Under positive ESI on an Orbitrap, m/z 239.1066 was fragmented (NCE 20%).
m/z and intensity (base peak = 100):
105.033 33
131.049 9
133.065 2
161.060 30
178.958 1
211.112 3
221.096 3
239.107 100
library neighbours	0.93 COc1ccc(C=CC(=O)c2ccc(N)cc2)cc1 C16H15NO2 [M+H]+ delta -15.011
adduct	[M+H]+
candidate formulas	C16H14O2 (-0.2 ppm), C8H16ClFN4O (-1.4 ppm), C8H18N2O4S (+2.5 ppm); 9 CHNOPSFCl formulas within 5 ppm
formula	C16H14O2
fragments	161.060 C10H9O2+; 131.049 C9H7O+; 105.033 C7H5O+
np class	Shikimates and Phenylpropanoids > Flavonoids > Chalcones
smiles	COc1ccc(C=CC(=O)c2ccccc2)cc1
name	4-Methoxychalcone
reported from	Ficus lyrata
